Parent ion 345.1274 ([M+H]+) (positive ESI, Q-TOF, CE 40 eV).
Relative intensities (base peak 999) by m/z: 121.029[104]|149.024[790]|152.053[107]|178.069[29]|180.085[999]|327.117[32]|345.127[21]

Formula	C18H20N2O3S
Smiles	O=C(O)c1ccc(C(=O)NCCCc2nc3c(s2)CCCC3)cc1
